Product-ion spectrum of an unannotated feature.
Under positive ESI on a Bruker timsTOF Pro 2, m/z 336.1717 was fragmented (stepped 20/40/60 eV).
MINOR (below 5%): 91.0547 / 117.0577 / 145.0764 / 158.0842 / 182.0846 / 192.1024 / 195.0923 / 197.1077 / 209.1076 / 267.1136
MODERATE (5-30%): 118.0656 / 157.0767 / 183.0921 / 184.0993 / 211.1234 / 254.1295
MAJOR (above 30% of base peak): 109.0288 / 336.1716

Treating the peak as [M+H]+ leaves a neutral of 336.1717 - 1.0073 = 335.1644 Da.
Formula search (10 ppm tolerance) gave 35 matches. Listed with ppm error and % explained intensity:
C17H22FN3O3 -0.3 ppm, 83%
C11H23FN7O2P +2.8 ppm, 98%
C20H21N3O2 +3.1 ppm, 97%
C10H19F2N9O2 +4.3 ppm, 94%
C17H25N3O2S -6.9 ppm, 83%
Result: C20H21N3O2 (+3.1 ppm, RDBE 12). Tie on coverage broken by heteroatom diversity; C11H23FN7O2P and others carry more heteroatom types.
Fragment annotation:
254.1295 C15H16N3O+, loss of C5H6O
211.1234 C14H15N2+, loss of C6H7NO2
195.0923 C13H11N2+, loss of C7H11NO2
184.0993 C12H12N2+, loss of C8H10NO2
183.0921 C12H11N2+, loss of C8H11NO2
158.0842 C10H10N2+, loss of C10H12NO2
157.0767 C10H9N2+, loss of C10H13NO2
118.0656 C8H8N+, loss of C12H14N2O2
109.0288 C6H5O2+, loss of C14H17N3
Fragment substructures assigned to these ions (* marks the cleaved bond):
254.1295 *C(=O)N1CCCCC1c1nc(-c2ccccc2)c[nH]1
211.1234 *CCCCC(*)c1nc(-c2ccccc2)c[nH]1
195.0923 *CCCC(*)c1nc(-c2ccccc2)c[nH]1
184.0993 *CCC(*)c1nc(-c2ccccc2)c[nH]1
All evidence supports C20H21N3O2 with the connectivity c1cccc(-c2c[nH]c(C3CCCCN3C(=O)c3occc3C)n2)c1.
